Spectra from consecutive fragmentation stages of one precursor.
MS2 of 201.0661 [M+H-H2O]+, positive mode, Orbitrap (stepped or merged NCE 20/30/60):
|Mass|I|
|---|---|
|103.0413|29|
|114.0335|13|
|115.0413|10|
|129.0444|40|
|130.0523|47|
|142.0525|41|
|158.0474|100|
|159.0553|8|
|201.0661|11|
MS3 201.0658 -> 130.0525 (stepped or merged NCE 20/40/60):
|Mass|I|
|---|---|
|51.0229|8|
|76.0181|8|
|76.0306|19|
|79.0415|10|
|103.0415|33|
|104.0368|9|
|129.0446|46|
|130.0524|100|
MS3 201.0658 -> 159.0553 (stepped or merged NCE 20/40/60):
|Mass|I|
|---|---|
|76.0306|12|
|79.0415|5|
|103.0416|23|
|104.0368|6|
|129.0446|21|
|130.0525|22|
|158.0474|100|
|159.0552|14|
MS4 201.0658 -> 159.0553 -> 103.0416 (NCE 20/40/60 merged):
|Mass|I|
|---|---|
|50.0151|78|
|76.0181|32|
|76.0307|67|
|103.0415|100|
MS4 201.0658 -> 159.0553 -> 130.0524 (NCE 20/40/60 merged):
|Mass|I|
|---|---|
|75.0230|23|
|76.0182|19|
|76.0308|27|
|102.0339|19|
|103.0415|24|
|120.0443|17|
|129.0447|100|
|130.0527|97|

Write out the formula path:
C11H9N2O2+ -(C3H3O2)-> C8H6N2+
C11H9N2O2+ -(C2H2O)-> C9H7N2O+ -(CHO)-> C8H6N2+
Molecular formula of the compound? C11H10N2O3. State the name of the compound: 1-(4-methoxyphenyl)-1H-pyrazole-3-carboxylic acid. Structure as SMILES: COc1ccc(-n2ccc(C(=O)O)n2)cc1.
